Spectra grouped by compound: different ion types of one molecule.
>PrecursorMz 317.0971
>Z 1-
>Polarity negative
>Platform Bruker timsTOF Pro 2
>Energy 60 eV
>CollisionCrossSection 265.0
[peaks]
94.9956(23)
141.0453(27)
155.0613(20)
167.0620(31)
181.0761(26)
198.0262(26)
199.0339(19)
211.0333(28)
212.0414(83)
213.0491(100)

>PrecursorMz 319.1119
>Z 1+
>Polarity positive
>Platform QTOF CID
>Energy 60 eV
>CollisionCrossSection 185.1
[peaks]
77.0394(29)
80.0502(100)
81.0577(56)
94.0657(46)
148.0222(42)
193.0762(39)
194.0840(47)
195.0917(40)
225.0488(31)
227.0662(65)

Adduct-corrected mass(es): 318.1044 from 317.0971 as [M-H]-, 318.1046 from 319.1119 as [M+H]+.
Question: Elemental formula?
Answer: C16H18N2O3S
Question: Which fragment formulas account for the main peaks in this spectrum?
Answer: from the [M-H]- precursor, 213.0491 C12H9N2S-, 212.0414 C12H8N2S-, 211.0333 C12H7N2S-, 198.0262 C11H6N2S-, 94.9956 C5H3S-
Question: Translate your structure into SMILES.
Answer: COCc1csc(C=Cc2ncc(C(=O)O)c(C(C)C)n2)c1
